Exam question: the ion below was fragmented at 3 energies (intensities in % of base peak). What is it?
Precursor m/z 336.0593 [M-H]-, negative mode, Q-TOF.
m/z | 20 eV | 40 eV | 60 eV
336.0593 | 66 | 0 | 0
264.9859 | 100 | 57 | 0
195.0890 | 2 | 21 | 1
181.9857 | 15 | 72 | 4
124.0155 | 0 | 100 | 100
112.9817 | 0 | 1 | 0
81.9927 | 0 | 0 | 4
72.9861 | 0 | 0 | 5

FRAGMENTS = 264.9859 C9H5N4O2S2-, 181.9857 C6H4N3S2-
FORMULA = C13H15N5O2S2
SMILES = O=C(CNC(=O)N1CCCC1)Nc1nnc(-c2ccsc2)s1
NAME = 2-[(pyrrolidine-1-carbonyl)amino]-N-[5-(thiophen-3-yl)-1,3,4-thiadiazol-2-yl]acetamide
